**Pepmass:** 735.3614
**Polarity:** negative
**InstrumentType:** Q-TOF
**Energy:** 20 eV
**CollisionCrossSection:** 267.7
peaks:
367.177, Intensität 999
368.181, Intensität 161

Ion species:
[2M-H]-
Molecular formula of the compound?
C20H24N4O3
Total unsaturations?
11
